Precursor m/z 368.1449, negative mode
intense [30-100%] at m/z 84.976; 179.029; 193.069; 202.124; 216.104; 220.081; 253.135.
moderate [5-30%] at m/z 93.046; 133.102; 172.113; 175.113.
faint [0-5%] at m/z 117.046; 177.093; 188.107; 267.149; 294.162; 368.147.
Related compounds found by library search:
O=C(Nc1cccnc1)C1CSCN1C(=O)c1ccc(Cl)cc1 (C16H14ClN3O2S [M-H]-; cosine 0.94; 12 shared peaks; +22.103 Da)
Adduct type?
[M-H]-
Formula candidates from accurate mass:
C20H23N3O2S (+2.9 ppm), C15H23F4N3OS (+6.4 ppm), C25H23NS (-8.0 ppm), C12H22ClF2N7O2 (+8.2 ppm), C14H28FN3O3S2 (-9.3 ppm); 75 CHNOPSFCl formulas within 10 ppm
Which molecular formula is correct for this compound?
C20H23N3O2S
Fragment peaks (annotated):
220.081 C12H14NOS-, 216.104 C13H14NO2-, 202.124 C13H16NO-, 179.029 C8H7N2OS-, 84.976 C3HOS-
Suggested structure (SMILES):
CC(C)(C)c1ccc(C(=O)N2CSCC2C(=O)Nc2ccncc2)cc1
Identify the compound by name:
3-(4-tert-butylbenzoyl)-N-(pyridin-4-yl)-1,3-thiazolidine-4-carboxamide
Instrument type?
Bruker timsTOF Pro 2
Which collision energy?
40 eV
CCS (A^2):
194.9
